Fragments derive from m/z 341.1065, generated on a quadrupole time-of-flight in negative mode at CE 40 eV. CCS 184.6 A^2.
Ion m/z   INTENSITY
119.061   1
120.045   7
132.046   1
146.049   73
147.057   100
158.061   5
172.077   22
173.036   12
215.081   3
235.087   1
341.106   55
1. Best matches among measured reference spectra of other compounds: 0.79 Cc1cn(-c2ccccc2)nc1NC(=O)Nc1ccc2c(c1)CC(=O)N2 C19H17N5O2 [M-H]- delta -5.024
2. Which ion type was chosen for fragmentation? [M-H]-
3. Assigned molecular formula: C19H19ClN2O2
4. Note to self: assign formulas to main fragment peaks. 173.036 C9H5N2O2-, 172.077 C11H10NO-, 147.057 C8H7N2O-, 146.049 C8H6N2O-, 120.045 C7H6NO-
5. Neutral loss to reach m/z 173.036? C10H13Cl
6. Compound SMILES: CC(CC(=O)Nc1ccc2c(c1)CC(=O)N2)Cc1ccc(Cl)cc1
7. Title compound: 4-(4-chlorophenyl)-3-methyl-N-(2-oxo-2,3-dihydro-1H-indol-5-yl)butanamide
